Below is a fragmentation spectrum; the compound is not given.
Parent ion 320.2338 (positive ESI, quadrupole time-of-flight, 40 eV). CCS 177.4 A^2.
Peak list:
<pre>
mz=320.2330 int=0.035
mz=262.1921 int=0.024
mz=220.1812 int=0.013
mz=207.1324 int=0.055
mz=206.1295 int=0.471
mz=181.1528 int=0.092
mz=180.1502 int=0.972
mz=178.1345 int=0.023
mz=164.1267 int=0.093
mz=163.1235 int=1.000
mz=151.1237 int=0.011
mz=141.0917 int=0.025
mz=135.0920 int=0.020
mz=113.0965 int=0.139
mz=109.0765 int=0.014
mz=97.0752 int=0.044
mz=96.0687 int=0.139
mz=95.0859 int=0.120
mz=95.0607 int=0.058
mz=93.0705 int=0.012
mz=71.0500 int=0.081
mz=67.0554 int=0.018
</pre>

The [M+H]+ assignment implies a neutral mass of 320.2338 - 1.0073 = 319.2265 Da.
Within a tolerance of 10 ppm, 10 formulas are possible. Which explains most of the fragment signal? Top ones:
C18H29N3O2 +1.7 ppm, 93%
C16H34NO3P -3.5 ppm, 90%
C17H34ClNO2 -4.0 ppm, 52%
C11H26FN9O +6.5 ppm, 54%
C16H28F3N3 +9.4 ppm, 64%
The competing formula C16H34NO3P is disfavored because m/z 96.0687, explained by C18H29N3O2 as C5H8N2+, is not a subformula ion of it.
Preferred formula C18H29N3O2 -- +1.7 ppm, RDBE 6, strongest fragment support.
Assign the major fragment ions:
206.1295 C11H16N3O+, loss of C7H14O
180.1502 C10H18N3+, loss of C8H12O2
163.1235 C10H15N2+, loss of C8H15NO2
113.0965 C7H13O+, loss of C11H17N3O
96.0687 C5H8N2+, loss of C13H22NO2
95.0859 C7H11+, loss of C11H19N3O2
95.0607 C5H7N2+, loss of C13H23NO2
71.0500 C4H7O+, loss of C14H23N3O
Cleaved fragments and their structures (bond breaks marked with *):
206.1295 *C(=O)N1CCC(Cc2nccn2C)CC1
180.1502 *N1CCC(Cc2nccn2C)CC1
163.1235 *CCC(CC*)Cc1nccn1C
113.0965 *C1CCCOC1CC
Best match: CCC1OCCCC1C(=O)N1CCC(Cc2nccn2C)CC1 [C18H29N3O2]
